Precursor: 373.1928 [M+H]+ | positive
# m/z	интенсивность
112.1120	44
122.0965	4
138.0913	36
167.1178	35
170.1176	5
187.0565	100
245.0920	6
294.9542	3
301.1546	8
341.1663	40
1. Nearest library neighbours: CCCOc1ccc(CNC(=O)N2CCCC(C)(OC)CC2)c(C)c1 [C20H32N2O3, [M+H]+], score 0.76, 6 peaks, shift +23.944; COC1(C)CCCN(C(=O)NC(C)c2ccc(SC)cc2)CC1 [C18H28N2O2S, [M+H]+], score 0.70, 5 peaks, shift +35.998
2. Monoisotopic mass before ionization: 372.1861
3. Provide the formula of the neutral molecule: C18H26F2N2O4
4. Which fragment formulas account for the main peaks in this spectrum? 341.1663 C17H23F2N2O3+, 301.1546 C17H21N2O3+, 245.0920 C13H13N2O3+, 187.0565 C9H9F2O2+, 170.1176 C9H16NO2+, 167.1178 C9H15N2O+, 138.0913 C8H12NO+, 112.1120 C7H14N+
5. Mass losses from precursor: CH4O (methanol) to 341.1663
6. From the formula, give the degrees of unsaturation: 6
7. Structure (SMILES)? COc1ccc(CNC(=O)N2CCCC(C)(OC)CC2)cc1OC(F)F
8. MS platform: Orbitrap ID-X
9. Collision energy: NCE 20%
